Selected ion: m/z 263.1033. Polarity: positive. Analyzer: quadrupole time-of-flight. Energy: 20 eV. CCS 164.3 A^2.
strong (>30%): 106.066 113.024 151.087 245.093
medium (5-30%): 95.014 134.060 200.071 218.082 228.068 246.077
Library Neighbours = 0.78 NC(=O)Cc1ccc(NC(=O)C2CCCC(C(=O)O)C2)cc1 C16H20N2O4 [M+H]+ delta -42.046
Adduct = [M+H]+
Neutral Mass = 262.0954
Candidate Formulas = C8H17F3N2O2S (-1.0 ppm), C13H14N2O4 (+2.5 ppm), C11H19O5P (-3.8 ppm), C13H14F4O (-7.8 ppm), C13H15ClN4 (-9.5 ppm); 22 CHNOPSFCl formulas within 10 ppm
Formula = C13H14N2O4
Fragments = 245.093 C13H13N2O3+, 228.068 C13H10NO3+, 218.082 C12H12NO3+, 200.071 C12H10NO2+, 151.087 C8H11N2O+, 134.060 C8H8NO+, 113.024 C5H5O3+, 106.066 C7H8N+
Neutral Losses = H2O (water) to 245.093, CH3NO (formamide (or NH3 + CO)) to 218.082
Rdbe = 8
Smiles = NC(=O)Cc1ccc(NC(=O)C2(C(=O)O)CC2)cc1
